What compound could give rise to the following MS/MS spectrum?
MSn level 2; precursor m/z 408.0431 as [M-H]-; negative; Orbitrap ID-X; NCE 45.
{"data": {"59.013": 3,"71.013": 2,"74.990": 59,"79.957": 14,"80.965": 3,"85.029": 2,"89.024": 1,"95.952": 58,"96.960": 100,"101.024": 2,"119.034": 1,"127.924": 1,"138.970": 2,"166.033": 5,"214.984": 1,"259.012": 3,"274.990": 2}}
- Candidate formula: C14H19NO9S2
- Assign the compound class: Organic oxygen compounds > Organooxygen compounds
- Compound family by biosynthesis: Amino acids and Peptides; Amino acid glycosides; Glucosinolates
- Assigned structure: O=S(=O)(O)ON=C(Cc1ccccc1)SC1OC(CO)C(O)C(O)C1O
- What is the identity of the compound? Glucotropaeolin
- Reported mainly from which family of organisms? Brassicaceae
